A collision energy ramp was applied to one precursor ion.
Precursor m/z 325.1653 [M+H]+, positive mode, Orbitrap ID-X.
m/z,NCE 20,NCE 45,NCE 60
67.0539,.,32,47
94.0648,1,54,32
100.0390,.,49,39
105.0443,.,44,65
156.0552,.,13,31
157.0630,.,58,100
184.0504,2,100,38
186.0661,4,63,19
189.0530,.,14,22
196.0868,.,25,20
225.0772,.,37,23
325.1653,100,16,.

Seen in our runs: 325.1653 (C18H21N4O2+) tops the low-energy scan, 157.0630 (C9H7N3+) tops the high-energy scan.
Question: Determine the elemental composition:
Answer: C18H20N4O2
Question: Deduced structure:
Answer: c1(C(=O)N(CC2CCOC2)C2CC2)cnc(-c2ccccn2)nc1
